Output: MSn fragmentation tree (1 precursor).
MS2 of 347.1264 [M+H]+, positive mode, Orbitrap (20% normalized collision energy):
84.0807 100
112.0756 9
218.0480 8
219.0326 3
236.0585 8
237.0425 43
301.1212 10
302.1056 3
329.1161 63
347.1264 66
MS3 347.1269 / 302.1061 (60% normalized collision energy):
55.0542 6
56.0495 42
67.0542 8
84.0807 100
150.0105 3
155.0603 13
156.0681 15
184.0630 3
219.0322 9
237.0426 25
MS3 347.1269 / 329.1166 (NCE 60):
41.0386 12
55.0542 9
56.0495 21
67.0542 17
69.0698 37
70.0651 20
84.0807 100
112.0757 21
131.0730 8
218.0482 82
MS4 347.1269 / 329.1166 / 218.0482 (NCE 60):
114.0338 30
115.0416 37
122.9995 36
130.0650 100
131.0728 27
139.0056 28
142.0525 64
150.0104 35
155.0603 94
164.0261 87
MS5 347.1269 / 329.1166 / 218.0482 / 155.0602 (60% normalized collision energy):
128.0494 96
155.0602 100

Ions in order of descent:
C17H20ClN4O2+, minus CH3NO gives C16H17ClN3O+
C17H20ClN4O2+, minus H2O gives C17H18ClN4O+, minus C6H9NO gives C11H9ClN3+, minus CH2ClN gives C10H7N2+
Neutral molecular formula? C17H19ClN4O2. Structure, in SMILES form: C(=O)(NC1CCCCNC1=O)c1cc(C)n(-c2ccccc2Cl)n1.
